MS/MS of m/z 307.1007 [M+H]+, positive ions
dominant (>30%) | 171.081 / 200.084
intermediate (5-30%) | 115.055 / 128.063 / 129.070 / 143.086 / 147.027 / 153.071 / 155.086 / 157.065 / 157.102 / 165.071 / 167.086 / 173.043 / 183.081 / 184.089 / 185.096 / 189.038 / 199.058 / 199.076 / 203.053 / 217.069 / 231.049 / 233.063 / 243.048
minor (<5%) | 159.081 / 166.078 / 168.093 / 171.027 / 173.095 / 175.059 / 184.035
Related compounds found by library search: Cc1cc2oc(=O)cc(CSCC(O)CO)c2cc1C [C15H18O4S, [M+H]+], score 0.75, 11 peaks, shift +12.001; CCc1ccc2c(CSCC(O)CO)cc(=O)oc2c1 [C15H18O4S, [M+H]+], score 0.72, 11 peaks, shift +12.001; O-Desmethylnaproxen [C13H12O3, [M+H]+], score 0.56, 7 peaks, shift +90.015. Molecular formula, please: C16H18O4S. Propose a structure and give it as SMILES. O=c1cc(CSCC(O)CO)c2cc3c(cc2o1)CCC3. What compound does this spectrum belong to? 4-{[(2,3-dihydroxypropyl)sulfanyl]methyl}-2H,6H,7H,8H-cyclopenta[g]chromen-2-one. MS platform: Bruker timsTOF Pro 2. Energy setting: 40 eV.
